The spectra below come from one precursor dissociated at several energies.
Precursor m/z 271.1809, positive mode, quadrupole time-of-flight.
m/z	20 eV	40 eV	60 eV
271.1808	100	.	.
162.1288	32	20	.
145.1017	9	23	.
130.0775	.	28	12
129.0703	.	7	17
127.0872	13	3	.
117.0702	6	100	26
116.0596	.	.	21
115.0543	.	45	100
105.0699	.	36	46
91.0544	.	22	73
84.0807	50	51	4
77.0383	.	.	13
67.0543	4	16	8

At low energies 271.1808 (C17H23N2O+) dominates the spectrum; 115.0543 (C9H7+) does so at high energies.
Which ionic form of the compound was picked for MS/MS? [M+H-H2O]+. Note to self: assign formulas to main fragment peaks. 162.1288 C11H16N+; 145.1017 C11H13+; 130.0775 C10H10+; 129.0703 C10H9+; 127.0872 C6H11N2O+; 117.0702 C9H9+; 115.0543 C9H7+; 105.0699 C8H9+. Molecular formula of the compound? C17H24N2O2. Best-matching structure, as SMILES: Cc1ccccc1C1(CNC(=O)NCC2(O)CCC2)CC1.
